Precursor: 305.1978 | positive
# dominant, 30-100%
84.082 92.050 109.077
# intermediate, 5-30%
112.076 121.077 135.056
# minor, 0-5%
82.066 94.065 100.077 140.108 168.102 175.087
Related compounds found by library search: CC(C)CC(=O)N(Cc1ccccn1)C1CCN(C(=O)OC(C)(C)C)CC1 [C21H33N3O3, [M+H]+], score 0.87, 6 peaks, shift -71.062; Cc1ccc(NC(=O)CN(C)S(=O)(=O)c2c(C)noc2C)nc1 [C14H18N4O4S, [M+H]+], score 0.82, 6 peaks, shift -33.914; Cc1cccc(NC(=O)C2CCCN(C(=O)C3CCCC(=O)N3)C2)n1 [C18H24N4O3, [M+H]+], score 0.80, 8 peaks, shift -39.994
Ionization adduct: [M+H]+
Formulas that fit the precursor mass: C9H24N10S (-0.3 ppm), C16H24N4O2 (+2.0 ppm), C14H29N2O3P (-3.5 ppm); 12 CHNOPSFCl formulas within 10 ppm
Molecular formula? C16H24N4O2
Annotate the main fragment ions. 121.077 C7H9N2+; 112.076 C6H10NO+; 109.077 C6H9N2+; 92.050 C6H6N+; 84.082 C5H10N+
Predicted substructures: amide, primary amine, pyridine, piperidine
SMILES: Cc1cccc(NC(=O)C2CCCN(C(=O)C(C)CN)C2)n1
Instrument: Bruker timsTOF Pro 2
Energy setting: 60 eV
CCS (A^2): 170.8
